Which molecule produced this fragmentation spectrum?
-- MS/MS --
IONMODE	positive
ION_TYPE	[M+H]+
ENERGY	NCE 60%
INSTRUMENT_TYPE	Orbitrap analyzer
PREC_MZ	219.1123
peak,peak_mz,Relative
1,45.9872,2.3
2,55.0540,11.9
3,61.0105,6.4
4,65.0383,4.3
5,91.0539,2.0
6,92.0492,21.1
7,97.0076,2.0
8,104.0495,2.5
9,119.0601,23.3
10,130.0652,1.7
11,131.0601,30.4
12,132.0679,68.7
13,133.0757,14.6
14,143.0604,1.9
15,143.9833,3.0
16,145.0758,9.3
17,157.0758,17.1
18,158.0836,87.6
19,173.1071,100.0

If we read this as [M+H]+, the neutral should be 219.1123 - 1.0073 = 218.1050 Da.
Of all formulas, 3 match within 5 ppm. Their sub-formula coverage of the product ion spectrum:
C7H15ClN6 +1.6 ppm, 4%
C12H14N2O2 -2.3 ppm, 97%
C7H14F4N2O +3.7 ppm, 0%
m/z 173.1071 is explained by C12H14N2O2 as C11H13N2+; no subformula of C7H15ClN6 matches it.
Formula C12H14N2O2 matches the most product ion signal (-2.3 ppm, 7 rings plus double bonds).
Explaining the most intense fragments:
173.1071 C11H13N2+, loss of formic acid (or H2O + CO) (CH2O2)
158.0836 C10H10N2+, loss of C2H5O2
157.0758 C10H9N2+, loss of C2H6O2
133.0757 C8H9N2+, loss of C4H6O2
132.0679 C8H8N2+, loss of C4H7O2
131.0601 C8H7N2+, loss of C4H8O2
119.0601 C7H7N2+, loss of C5H8O2
Substructure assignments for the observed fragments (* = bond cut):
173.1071 *C(C)(C)Cc1nc2ccccc2[nH]1
133.0757 *Cc1nc2ccccc2[nH]1
132.0679 *Cc1nc2ccccc2[nH]1
131.0601 *Cc1nc2ccccc2[nH]1
On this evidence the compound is 3-(1H-1,3-benzodiazol-2-yl)-2,2-dimethylpropanoic acid (C12H14N2O2), SMILES CC(C)(Cc1nc2ccccc2[nH]1)C(=O)O.
